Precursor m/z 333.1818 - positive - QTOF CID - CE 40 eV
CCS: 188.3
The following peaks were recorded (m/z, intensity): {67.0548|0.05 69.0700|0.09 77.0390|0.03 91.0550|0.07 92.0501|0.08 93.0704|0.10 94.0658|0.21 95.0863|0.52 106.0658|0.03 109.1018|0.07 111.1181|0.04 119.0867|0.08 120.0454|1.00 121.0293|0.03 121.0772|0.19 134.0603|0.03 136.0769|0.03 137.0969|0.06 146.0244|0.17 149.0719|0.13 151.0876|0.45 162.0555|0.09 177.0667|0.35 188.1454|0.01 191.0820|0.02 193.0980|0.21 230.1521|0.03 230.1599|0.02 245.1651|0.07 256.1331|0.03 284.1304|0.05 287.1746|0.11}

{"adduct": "[M+H]+", "formula": "C18H24N2O4", "smiles": "C1CCCCC(CC(=O)Nc2ccc(C(=O)NC)cc2)(C(=O)O)C1"}
